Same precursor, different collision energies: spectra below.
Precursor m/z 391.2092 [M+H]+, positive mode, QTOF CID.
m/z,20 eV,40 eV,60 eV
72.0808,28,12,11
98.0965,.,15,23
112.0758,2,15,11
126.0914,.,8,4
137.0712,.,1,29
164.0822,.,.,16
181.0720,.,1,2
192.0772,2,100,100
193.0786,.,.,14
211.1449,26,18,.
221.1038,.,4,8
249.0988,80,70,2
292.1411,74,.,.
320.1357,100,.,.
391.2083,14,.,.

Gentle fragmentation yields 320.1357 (C14H18N5O4+) as the main ion, while stronger fragmentation makes 192.0772 (C9H10N3O2+) the main ion.
{"fragments": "320.1357 C14H18N5O4+; 292.1411 C13H18N5O3+; 249.0988 C11H13N4O3+; 211.1449 C11H19N2O2+; 192.0772 C9H10N3O2+; 137.0712 C7H9N2O+; 112.0758 C6H10NO+; 98.0965 C6H12N+", "formula": "C18H26N6O4", "smiles": "C(CCC(=O)NC(C)C(=O)N1CCCC1)n1cnc2c1c(=O)n(C)c(=O)n2C"}
